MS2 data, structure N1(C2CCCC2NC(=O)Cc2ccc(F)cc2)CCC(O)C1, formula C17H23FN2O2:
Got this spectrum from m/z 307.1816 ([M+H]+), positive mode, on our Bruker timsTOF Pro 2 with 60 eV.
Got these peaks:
- > 30 %: 109.045 [C7H6F+]
- 5–30 %: 67.055 [C5H7+]	83.030	84.081 [C5H10N+]
- ≤ 5 %: 136.056 [C8H7FN+]	154.067 [C8H9FNO+]
